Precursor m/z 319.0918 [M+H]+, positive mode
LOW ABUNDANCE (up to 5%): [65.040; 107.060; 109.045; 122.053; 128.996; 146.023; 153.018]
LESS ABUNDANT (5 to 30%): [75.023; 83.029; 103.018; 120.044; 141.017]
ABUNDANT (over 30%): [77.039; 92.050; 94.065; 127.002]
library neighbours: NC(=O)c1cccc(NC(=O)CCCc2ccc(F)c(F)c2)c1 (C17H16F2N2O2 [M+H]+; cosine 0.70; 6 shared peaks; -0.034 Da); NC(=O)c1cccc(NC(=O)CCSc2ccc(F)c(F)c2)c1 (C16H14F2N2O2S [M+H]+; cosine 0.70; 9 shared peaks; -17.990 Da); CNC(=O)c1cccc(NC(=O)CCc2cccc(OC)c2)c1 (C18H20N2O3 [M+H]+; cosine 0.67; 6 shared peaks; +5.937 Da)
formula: C16H15FN2O2S
precursor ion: C16H16FN2O2S+
rdbe: 10
groups: amide, thioether, benzene ring, aryl fluoride
smiles: NC(=O)c1cccc(NC(=O)CCSc2ccc(F)cc2)c1
instrument: Bruker timsTOF Pro 2
collision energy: 60 eV
ccs: 172.8
